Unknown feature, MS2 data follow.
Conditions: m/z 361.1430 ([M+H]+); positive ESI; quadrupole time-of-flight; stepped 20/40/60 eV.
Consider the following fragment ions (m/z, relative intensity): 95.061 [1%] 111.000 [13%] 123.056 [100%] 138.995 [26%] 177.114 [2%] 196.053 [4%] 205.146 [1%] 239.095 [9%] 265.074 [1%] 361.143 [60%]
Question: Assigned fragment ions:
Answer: 239.095 C12H16ClN2O+; 196.053 C10H11ClNO+; 138.995 C7H4ClO+; 123.056 C6H7N2O+; 111.000 C6H4Cl+
Question: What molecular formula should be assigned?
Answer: C18H21ClN4O2
Question: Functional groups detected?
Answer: amide, benzene ring, pyrazole, aryl chloride
Question: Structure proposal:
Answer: Cc1[nH]nc(C(=O)N2CCCN(C(=O)c3cccc(Cl)c3)CC2)c1C
